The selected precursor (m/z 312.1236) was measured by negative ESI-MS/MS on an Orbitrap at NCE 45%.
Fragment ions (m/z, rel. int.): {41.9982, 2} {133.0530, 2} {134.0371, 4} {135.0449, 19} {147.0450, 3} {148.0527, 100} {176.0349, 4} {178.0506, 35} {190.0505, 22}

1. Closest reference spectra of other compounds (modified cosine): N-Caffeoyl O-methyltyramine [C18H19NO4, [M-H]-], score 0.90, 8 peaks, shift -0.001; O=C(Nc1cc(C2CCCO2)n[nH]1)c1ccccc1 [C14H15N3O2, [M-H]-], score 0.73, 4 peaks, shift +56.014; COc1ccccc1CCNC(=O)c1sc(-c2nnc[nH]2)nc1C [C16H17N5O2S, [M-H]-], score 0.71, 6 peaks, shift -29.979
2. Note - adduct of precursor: [M-H]-
3. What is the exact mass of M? 313.1314
4. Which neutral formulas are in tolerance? C8H17F2N7O4 (-0.4 ppm), C12H20N5O3P (+1.6 ppm), C18H19NO4 (-1.7 ppm), C12H28NO2PS2 (+3.1 ppm), C11H24FN3O2S2 (+4.7 ppm); 20 CHNOPSFCl formulas within 5 ppm
5. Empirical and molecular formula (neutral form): C18H19NO4
6. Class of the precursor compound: Phenols / Methoxyphenols
7. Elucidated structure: COc1cc(C=CC(=O)NCCc2ccc(O)cc2)ccc1O
8. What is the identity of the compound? N-trans-Feruloyltyramine
9. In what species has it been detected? Piper nigrum, Tinospora crispa and 69 more
